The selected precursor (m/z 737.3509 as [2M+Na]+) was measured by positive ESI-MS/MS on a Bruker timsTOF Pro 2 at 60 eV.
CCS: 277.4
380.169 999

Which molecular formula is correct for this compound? C18H23N5O3
